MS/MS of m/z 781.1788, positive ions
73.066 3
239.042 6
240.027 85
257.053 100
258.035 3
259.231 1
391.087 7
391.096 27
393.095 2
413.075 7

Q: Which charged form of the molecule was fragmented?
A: [2M+H]+
Q: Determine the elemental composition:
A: C16H17F3N2O4S
Q: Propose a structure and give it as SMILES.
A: CC(C)(CS(C)(=O)=O)NC(=O)c1cc2ccc(C(F)(F)F)cc2[nH]c1=O
Q: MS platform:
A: Bruker timsTOF Pro 2
Q: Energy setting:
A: 60 eV
Q: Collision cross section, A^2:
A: 247.4
